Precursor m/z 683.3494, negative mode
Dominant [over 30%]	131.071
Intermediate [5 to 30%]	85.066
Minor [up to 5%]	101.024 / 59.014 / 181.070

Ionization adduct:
[M+HCOO]-
What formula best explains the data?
C30H54O14
Exercise: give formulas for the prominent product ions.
131.071 C6H11O3-, 85.066 C5H9O-
Sum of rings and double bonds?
4
Which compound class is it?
Peptidomimetics / Depsipeptides
Which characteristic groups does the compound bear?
ester, alcohol
Q: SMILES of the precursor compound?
CCC(C)C(O)C(=O)OC(C(=O)OC(C(=O)OC(C(=O)OCC(O)C(O)C(O)C(O)CO)C(C)CC)C(C)CC)C(C)CC
Instrument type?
Orbitrap ID-X
Which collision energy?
NCE 60%
